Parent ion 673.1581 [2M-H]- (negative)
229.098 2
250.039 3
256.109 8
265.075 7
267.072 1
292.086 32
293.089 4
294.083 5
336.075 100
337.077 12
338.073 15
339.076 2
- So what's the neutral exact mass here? 337.0829
- Formula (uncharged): C15H16ClN3O4
- What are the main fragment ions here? 336.075 C15H15ClN3O4-; 292.086 C14H15ClN3O2-; 256.109 C14H14N3O2-; 250.039 C11H9ClN3O2-
- Top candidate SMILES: COc1cc(C(=O)Nc2cnn(C(C)(C)C(=O)O)c2)ccc1Cl
- MS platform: Bruker timsTOF Pro 2
- Energy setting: 40 eV
- CCS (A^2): 249.2
